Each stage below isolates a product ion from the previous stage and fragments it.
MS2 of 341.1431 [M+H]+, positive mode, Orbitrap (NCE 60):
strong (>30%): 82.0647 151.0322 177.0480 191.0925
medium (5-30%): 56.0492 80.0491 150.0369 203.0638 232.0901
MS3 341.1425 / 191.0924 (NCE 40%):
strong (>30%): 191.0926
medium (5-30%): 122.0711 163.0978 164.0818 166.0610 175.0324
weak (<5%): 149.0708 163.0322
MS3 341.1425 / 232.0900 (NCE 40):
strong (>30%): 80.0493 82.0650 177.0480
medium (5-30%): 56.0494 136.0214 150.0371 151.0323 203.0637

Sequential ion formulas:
C18H21N4OS+, minus C6H7NO gives C12H14N3S+
- Composition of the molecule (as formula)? C18H20N4OS
- In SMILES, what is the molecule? C1CC1c1cc(CN2CCN(c3nc4ccccc4s3)CC2)no1
